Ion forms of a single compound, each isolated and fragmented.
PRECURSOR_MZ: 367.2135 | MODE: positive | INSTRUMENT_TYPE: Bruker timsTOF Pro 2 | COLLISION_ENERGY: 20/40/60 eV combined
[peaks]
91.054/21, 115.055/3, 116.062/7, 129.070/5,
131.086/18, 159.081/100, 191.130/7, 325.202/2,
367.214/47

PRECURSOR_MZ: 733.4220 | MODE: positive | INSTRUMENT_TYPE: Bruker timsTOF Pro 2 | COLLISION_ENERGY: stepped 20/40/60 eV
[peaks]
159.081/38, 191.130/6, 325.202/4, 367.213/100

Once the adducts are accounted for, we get 366.2062 from 367.2135 as [M+H]+; 366.2074 from 733.4220 as [2M+H]+.
Chemical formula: C21H26N4O2. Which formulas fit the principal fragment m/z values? from the [2M+H]+ precursor, 367.213 C21H27N4O2+, 325.202 C19H25N4O+, 191.130 C10H15N4+, 159.081 C11H11O+. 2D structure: C1CCCc2ccc(C(=O)N3CCCC(c4n[nH]cc4NC(C)=O)C3)cc21. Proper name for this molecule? N-{3-[1-(5,6,7,8-tetrahydronaphthalene-2-carbonyl)piperidin-3-yl]-1H-pyrazol-4-yl}acetamide.
